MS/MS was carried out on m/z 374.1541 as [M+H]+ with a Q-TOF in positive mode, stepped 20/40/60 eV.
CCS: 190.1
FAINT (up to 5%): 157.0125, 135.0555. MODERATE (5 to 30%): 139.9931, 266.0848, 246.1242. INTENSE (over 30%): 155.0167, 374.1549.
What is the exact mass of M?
373.1460
Identify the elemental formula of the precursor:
C19H24N3O3S+
Major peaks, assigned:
266.0848 C13H16NO3S+, 246.1242 C13H16N3O2+, 155.0167 C7H7O2S+
What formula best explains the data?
C19H23N3O3S
Sum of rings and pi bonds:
10
Molecular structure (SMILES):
COc1cc(C)sc1C(=O)N1CCCC(C(=O)Nc2ccc(C)cn2)C1
